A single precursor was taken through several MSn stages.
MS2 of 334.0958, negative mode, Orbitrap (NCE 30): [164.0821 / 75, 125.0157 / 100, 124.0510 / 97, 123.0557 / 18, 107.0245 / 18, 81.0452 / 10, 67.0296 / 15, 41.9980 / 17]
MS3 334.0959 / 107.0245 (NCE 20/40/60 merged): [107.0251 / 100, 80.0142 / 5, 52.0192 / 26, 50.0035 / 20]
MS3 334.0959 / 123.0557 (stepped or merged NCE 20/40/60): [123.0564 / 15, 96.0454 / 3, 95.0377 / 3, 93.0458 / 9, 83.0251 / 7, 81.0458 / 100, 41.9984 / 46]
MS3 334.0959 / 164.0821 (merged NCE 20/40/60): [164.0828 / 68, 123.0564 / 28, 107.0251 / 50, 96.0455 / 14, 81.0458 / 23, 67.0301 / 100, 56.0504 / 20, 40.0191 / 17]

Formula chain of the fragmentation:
C16H17ClN3O3-, minus C11H14ClNO2 gives C5H3N2O-
C16H17ClN3O3-, minus C8H7ClO2 gives C8H10N3O-
Which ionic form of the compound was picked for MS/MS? [M-H]-
Which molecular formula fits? C16H18ClN3O3
Q: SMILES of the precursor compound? CC(C)(Cc1ccccc1Cl)NC(=O)Cn1ccc(C(=O)O)n1
